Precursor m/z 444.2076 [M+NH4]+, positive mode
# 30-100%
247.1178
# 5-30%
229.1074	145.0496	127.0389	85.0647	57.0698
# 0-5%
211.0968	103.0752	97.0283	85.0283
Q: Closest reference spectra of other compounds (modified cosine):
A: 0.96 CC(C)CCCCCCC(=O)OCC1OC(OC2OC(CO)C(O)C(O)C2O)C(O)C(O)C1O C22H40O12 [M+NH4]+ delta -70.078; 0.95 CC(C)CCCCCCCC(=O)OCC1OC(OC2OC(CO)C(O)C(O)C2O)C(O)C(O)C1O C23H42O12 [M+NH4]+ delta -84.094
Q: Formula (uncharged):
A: C17H30O12
Q: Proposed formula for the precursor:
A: C17H34NO12+
Q: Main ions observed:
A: 247.1178 C11H19O6+; 229.1074 C11H17O5+; 145.0496 C6H9O4+; 127.0389 C6H7O3+; 85.0647 C5H9O+
Q: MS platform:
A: Orbitrap ID-X
Q: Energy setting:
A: 20% (normalized)
